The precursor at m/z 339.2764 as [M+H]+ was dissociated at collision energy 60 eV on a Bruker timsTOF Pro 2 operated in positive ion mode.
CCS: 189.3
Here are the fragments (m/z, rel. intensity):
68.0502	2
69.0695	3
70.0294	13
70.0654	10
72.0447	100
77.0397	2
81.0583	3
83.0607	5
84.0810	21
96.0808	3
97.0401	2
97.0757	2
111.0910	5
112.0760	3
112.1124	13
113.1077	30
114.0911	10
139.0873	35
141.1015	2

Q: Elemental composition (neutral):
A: C18H34N4O2
Q: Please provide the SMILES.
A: CCN(C(=O)N1CCN(C(C)C(=O)N2CCCCC2)CC1)C(C)C
Q: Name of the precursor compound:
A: N-ethyl-4-[1-oxo-1-(piperidin-1-yl)propan-2-yl]-N-(propan-2-yl)piperazine-1-carboxamide
